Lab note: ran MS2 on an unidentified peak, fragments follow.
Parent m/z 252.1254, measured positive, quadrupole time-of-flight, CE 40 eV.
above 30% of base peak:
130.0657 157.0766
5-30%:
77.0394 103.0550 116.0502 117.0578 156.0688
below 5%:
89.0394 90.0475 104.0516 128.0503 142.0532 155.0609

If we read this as [M+H]+, the neutral should be 252.1254 - 1.0073 = 251.1181 Da.
Only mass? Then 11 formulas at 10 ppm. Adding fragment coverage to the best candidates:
C11H14FN5O -0.5 ppm, 99%
C14H13N5 +4.1 ppm, 98%
C8H15F2N5O2 -5.0 ppm, 80%
C9H19FN3O2P -7.0 ppm, 64%
C11H17N5S -9.3 ppm, 97%
Candidate C14H13N5 preferred (+4.1 ppm, RDBE 11); candidates such as C11H14FN5O achieve the same coverage only with more heteroatom kinds.
Major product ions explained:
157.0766 C10H9N2+, loss of C4H5N3
156.0688 C10H8N2+, loss of C4H6N3
128.0503 C9H6N+, loss of C5H8N4
77.0394 C6H5+, loss of C8H9N5; phenyl
Parts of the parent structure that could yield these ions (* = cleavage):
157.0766 *Cc1ccn(-c2ccccc2)n1
156.0688 *Cc1ccn(-c2ccccc2)n1
77.0394 *c1ccccc1
Taken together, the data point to c1ccc(-n2ccc(CNc3cnccn3)n2)cc1 (C14H13N5).
